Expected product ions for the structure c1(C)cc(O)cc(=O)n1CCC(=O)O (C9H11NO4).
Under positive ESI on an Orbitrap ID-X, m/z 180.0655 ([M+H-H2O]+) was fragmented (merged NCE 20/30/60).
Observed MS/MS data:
Dominant (30-100%): m/z 55.0178; 126.0550
Intermediate (5-30%): m/z 68.0132; 180.0667
